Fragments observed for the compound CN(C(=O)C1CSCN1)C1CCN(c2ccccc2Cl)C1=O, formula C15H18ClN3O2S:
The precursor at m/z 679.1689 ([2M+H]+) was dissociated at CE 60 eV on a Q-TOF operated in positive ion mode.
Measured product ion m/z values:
# Big peaks (> 30 %)
114.0352, 140.0266, 225.0679, 225.0796
CCS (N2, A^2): 242.0
